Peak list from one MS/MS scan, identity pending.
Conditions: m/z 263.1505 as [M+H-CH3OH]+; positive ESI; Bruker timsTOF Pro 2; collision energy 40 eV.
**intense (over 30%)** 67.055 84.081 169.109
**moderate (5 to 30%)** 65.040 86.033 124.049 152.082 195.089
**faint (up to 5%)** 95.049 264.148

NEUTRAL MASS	294.1692
FRAGMENTS	195.089 C8H11N4O2+, 169.109 C7H13N4O+, 152.082 C7H10N3O+, 124.049 C5H6N3O+, 86.033 C2H4N3O+, 84.081 C5H10N+, 67.055 C5H7+, 65.040 C5H5+
FORMULA	C14H22N4O3
GROUPS	amide, methoxy, piperidine
SMILES	COC1CCC(C(=O)N2CCC(n3cn[nH]c3=O)CC2)C1
